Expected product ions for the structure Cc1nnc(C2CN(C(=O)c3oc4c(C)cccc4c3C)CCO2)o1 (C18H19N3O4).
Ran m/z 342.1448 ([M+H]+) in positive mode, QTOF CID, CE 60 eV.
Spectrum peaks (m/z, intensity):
LARGE [> 30 %]: 91.0548, 115.0551 [C9H7+], 117.0707 [C9H9+], 173.0605 [C11H9O2+]. MEDIUM [5–30 %]: 83.0243 [C3H3N2O+], 127.0546 [C10H7+], 128.0629 [C10H8+], 145.0657 [C10H9O+].
CCS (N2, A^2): 179.0
